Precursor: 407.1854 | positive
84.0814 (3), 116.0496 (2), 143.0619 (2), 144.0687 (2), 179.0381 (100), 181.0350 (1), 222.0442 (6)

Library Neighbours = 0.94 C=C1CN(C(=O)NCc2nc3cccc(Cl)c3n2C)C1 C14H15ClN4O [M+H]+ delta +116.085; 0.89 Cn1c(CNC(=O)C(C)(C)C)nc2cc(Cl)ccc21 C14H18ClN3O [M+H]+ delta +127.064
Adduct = [M+H]+
Neutral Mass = 406.1772
Formula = C20H27ClN4O3
Smiles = Cn1c(CNC(=O)N2CCC(OCC3CCOC3)CC2)nc2cccc(Cl)c21
Instrument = Bruker timsTOF Pro 2
Collision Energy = 60 eV
Ccs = 190.1
